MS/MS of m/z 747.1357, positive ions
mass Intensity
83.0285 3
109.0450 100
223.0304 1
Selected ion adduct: [2M+H]+
Neutral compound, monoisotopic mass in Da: 373.0645
Which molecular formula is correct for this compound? C16H12FN5O3S
Propose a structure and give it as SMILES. O=C(NCc1ccc(F)cc1)c1nc2n(n1)-c1ccccc1S(=O)(=O)N2
Which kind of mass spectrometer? Bruker timsTOF Pro 2
Energy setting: 60 eV
Collision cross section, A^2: 274.1
